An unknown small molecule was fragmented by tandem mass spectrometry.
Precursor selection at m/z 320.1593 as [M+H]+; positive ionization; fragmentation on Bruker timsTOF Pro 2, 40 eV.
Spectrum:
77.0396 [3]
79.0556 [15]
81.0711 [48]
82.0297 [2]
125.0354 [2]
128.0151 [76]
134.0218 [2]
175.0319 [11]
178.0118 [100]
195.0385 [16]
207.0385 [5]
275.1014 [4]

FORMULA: C14H20F3N3O2
GROUPS: amide, tertiary amine, trifluoromethyl
SMILES: Cc1noc(C(F)(F)F)c1C(=O)NCC1(N(C)C)CCCC1
